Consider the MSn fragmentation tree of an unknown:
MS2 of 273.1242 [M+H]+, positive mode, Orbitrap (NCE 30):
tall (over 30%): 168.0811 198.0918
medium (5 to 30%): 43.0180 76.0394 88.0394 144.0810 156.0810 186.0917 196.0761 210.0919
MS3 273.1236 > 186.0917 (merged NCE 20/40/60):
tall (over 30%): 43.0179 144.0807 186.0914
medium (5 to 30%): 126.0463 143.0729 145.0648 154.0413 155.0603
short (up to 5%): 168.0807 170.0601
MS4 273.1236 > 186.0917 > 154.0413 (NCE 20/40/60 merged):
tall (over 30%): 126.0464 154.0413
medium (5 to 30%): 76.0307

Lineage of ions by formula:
C15H17N2O3+ -(C3H5NO2)-> C12H12NO+ -(CH6N)-> C11H6O+
Identify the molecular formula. C15H16N2O3
Give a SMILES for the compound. CC(=O)c1ccc2cc(NCC(N)C(=O)O)ccc2c1
Name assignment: L-ANAP
